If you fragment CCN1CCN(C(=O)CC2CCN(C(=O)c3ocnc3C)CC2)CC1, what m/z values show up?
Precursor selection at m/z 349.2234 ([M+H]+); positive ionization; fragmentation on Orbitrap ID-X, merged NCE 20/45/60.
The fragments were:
dominant [30-100%] | 110.0234 115.1227 349.2232
intermediate [5-30%] | 44.0493 72.0805 82.0284 83.0488 87.0913 113.1070 191.0815 266.1866
minor [0-5%] | 235.1080
